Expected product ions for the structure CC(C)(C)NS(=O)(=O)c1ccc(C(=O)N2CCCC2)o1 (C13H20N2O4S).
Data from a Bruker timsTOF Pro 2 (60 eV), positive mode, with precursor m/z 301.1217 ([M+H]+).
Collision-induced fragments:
80.050[6] <C5H6N+>, 82.029[5] <C4H4NO+>, 95.013[7] <C5H3O2+>, 98.061[21] <C5H8NO+>, 108.082[100] <C7H10N+>, 110.024[36] <C5H4NO2+>, 111.009[30], 173.987[30] <C5H4NO4S+>
